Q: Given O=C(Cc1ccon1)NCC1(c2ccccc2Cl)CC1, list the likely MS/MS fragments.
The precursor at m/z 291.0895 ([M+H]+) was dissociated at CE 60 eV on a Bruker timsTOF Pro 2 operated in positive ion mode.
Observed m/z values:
High, >30%:
115.0550 [C9H7+], 125.0161 [C7H6Cl+], 128.0630 [C10H8+], 129.0705 [C10H9+], 130.0779 [C10H10+]
Mid, 5-30%:
82.0295 [C4H4NO+], 89.0394 [C7H5+], 99.0003, 101.0392 [C8H5+], 102.0466 [C8H6+], 110.0243 [C5H4NO2+], 117.0580 [C8H7N+], 118.0653 [C8H8N+], 127.0549 [C10H7+], 137.0164 [C8H6Cl+]
Low, <5%:
75.0238 [C6H3+], 91.0543
CCS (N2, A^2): 163.0
